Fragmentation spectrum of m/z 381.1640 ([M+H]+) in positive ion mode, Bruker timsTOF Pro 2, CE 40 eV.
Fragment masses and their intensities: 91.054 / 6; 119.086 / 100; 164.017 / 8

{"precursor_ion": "C22H25N2O2S+", "formula": "C22H24N2O2S", "smiles": "Cc1ccc(CN(C(=O)CC2Sc3ccccc3NC2=O)C2CC2)cc1C", "name": "N-cyclopropyl-N-[(3,4-dimethylphenyl)methyl]-2-(3-oxo-3,4-dihydro-2H-1,4-benzothiazin-2-yl)acetamide"}
